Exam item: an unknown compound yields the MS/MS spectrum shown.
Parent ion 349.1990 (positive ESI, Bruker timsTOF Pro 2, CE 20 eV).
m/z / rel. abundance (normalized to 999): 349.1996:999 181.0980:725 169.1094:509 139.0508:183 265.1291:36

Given [M+H]+, one obtains M = 349.1990 - 1.0073 = 348.1917 Da.
For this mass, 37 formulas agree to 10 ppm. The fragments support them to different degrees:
C13H25FN6O4 -1.2 ppm, 98%
C16H24N6O3 +2.1 ppm, 100%
C11H25ClN10O +4.6 ppm, 100%
C10H25N10O2P +5.1 ppm, 100%
C14H23F3N6O +9.1 ppm, 100%
Result: C16H24N6O3 (+2.1 ppm, RDBE 8). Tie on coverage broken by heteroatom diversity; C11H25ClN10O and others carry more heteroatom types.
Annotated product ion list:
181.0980 C9H13N2O2+, loss of C7H12N4O
169.1094 C7H13N4O+, loss of C9H12N2O2
139.0508 C6H7N2O2+, loss of C10H18N4O
Substructure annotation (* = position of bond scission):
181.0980 *C(=O)CCCc1nc(C(C)C)no1
169.1094 *N1CCOC(c2nc(C)n[nH]2)C1
139.0508 *C(=O)CCCc1nc(*)no1
Structure: Cc1n[nH]c(C2CN(C(=O)CCCc3nc(C(C)C)no3)CCO2)n1 (C16H24N6O3).
